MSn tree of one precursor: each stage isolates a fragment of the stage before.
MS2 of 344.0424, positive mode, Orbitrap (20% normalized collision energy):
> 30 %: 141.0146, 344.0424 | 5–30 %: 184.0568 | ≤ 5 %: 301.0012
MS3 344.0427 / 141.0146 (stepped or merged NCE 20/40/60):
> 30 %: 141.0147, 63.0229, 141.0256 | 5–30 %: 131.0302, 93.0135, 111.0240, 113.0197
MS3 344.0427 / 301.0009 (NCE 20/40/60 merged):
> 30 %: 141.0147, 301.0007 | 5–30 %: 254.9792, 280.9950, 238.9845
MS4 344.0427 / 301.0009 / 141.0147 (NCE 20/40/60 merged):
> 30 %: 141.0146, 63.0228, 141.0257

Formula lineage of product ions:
C14H13ClF2N3OS+, minus C7H10ClN3S gives C7H3F2O+
C14H13ClF2N3OS+, minus C2H5N gives C12H8ClF2N2OS+, minus C5H5ClN2S gives C7H3F2O+
Question: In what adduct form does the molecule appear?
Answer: [M+H]+
Question: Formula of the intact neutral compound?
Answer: C14H12ClF2N3OS
Question: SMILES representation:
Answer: C1CN(c2ncc(Cl)s2)CCN1C(=O)c1c(F)cccc1F
